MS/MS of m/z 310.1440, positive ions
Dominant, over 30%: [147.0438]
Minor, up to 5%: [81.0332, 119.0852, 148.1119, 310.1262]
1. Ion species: [M+H]+
2. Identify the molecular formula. C19H19NO3
3. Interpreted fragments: 147.0438 C9H7O2+, 81.0332 C5H5O+
4. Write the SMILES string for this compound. CCC(C(=O)NCc1ccc(-c2ccoc2)o1)c1ccccc1
5. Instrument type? Orbitrap ID-X
6. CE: NCE 15%
